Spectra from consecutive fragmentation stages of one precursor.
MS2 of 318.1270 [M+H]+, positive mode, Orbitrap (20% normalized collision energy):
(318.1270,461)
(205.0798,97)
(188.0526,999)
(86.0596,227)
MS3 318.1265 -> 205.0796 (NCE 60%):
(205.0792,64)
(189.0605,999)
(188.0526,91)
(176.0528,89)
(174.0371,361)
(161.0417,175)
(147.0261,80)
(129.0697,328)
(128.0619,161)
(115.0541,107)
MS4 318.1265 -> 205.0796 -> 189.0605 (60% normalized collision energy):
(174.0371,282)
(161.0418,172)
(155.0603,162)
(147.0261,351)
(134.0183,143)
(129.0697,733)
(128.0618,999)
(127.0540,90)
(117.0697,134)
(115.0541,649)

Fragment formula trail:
C16H20N3O2S+ -(C5H7NO2)-> C11H13N2S+ -(H2N)-> C11H11NS+
{"formula": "C16H19N3O2S", "smiles": "Cc1ncsc1-c1ccc(CNC(=O)C2CC(O)CN2)cc1"}
